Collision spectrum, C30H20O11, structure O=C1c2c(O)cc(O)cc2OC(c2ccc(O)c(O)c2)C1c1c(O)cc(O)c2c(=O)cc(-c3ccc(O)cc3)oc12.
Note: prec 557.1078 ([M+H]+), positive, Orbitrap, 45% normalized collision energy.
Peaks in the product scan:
BEGIN PEAKS
(153.0184 5%) = C7H5O4+
(231.0656 4%) = C13H11O4+
(327.0504 4%) = C17H11O7+
(375.0870 2%) = C22H15O6+
(403.0818 100%) = C23H15O7+
(405.0974 38%) = C23H17O7+
(431.0768 30%) = C24H15O8+
END PEAKS
